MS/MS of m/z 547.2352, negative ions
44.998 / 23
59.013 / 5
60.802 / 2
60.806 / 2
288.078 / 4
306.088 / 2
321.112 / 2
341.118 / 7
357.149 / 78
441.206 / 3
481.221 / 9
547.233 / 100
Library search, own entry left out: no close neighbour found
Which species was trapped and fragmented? [M+HCOO]-
Which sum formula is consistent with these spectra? C28H35FO7
Main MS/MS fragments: 481.221 C28H33O7-, 59.013 C2H3O2-, 44.998 CHO2-
Any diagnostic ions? 59.013 = acetate or sugar cross-ring ion
What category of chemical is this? Pregnane steroids
Deduced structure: CC(=O)OCC(=O)C12OC3(CCCC3)OC1CC1C3CCC4=CC(=O)C=CC4(C)C3(F)C(O)CC12C
Compound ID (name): amcinonide
Which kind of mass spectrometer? Orbitrap ID-X, MSn scans merged into one pseudo-MS2
CE: merged NCE 15/20/40/60
